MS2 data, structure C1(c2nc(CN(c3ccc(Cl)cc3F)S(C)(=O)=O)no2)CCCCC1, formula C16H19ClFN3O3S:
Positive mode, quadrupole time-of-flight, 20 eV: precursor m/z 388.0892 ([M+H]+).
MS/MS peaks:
BIG PEAKS [> 30 %]: 235.994 309.104. MID-SIZE PEAKS [5–30 %]: 157.009 158.017 388.089. SMALL PEAKS [≤ 5 %]: 290.106.
CCS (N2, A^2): 186.2
